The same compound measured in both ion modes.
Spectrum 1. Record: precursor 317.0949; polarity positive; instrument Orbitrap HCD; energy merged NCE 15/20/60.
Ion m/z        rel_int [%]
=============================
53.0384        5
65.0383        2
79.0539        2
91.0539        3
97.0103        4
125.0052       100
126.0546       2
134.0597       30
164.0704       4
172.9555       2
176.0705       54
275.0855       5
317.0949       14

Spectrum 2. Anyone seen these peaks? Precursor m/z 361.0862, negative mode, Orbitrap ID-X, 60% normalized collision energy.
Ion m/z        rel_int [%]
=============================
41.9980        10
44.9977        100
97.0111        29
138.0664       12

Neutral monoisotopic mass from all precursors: 316.0876 from 317.0949 as [M+H]+, 316.0880 from 361.0862 as [M+HCOO]-.
formula	C16H16N2O3S
fragments	from the [M+H]+ precursor, 275.0855 C14H15N2O2S+; 176.0705 C10H10NO2+; 134.0597 C8H8NO+; 125.0052 C6H5OS+; 53.0384 C4H5+
smiles	Cc1csc(C(=O)NCc2ccc(-c3c(C)noc3C)o2)c1
